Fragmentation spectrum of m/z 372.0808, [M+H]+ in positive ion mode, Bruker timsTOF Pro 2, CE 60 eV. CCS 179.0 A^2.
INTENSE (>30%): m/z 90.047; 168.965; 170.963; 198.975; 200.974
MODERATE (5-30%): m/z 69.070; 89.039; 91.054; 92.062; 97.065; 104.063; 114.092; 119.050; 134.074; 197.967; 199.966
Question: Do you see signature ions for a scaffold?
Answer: 91.054 = benzyl/tropylium
Question: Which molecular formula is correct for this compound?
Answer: C16H22BrNO4
Question: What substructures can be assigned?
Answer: carboxylic acid, amide, methoxy, benzene ring, aryl bromide
Question: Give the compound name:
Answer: 4-[3-(5-bromo-2-methoxyphenyl)propanamido]-4-methylpentanoic acid
Question: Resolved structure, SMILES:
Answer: c1(Br)ccc(OC)c(CCC(=O)NC(C)(C)CCC(=O)O)c1
